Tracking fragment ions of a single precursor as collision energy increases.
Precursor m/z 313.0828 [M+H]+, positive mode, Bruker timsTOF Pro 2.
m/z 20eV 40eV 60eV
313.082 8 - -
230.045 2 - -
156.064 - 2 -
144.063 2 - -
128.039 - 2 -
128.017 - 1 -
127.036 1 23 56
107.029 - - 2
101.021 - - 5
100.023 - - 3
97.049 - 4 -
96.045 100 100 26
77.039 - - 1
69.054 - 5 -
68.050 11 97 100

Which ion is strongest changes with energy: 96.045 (C5H6NO+) at the low end, 68.050 (C4H6N+) at the high end.
Formula: C14H14F2N2O2S
Smiles: Cc1nocc1CSCC(=O)NCc1cc(F)cc(F)c1
